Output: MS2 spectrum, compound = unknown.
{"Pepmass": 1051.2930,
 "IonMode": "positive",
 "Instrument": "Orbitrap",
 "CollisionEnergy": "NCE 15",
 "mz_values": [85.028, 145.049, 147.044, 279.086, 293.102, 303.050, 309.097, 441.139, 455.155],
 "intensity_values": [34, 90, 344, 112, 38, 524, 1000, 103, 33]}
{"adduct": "[M+H]+", "formula": "C47H54O27", "name": "Camelliquercetiside A", "smiles": "CC1OC(OCC2OC(Oc3c(-c4ccc(O)c(O)c4)oc4cc(O)cc(O)c4c3=O)C(OC(=O)C=Cc3ccc(O)cc3)C(OC3OCC(O)C(O)C3O)C2O)C(O)C(OC2OC(CO)C(O)C(O)C2O)C1O", "reported_from": "Camellia sinensis"}
